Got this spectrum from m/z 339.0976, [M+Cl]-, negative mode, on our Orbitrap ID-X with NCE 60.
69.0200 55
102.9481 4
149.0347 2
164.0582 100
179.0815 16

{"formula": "C13H16N6O3", "fragments": "69.0200 CHN4-", "smiles": "n1(CCC(=O)Nc2cc(NC(C)=O)ccc2OC)cnnn1"}
